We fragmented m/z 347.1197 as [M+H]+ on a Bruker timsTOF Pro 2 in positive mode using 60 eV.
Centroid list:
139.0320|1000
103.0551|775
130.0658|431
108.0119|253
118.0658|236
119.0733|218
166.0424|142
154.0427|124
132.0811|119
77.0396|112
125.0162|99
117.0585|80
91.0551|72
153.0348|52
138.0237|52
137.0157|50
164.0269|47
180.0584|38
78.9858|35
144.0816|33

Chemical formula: C15H23ClN2O3S. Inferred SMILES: CC1COC(c2ccccc2Cl)CN1CCCNS(C)(=O)=O.
